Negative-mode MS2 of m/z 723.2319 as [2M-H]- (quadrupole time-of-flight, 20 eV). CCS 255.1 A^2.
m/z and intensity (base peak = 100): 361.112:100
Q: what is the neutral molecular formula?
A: C17H16F2N4O3
